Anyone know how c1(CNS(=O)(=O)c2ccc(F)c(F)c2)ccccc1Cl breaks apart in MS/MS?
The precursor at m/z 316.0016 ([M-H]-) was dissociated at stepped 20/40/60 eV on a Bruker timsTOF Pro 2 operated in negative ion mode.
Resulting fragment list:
**SHORT (≤ 5 %)** 64.9711 [HO2S-]	129.0158
**MEDIUM (5–30 %)** 93.0147 [C6H2F-]
**TALL (> 30 %)** 316.0025 [C13H9ClF2NO2S-]	113.0214 [C6H3F2-]	176.9833 [C6H3F2O2S-]
CCS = 164.7
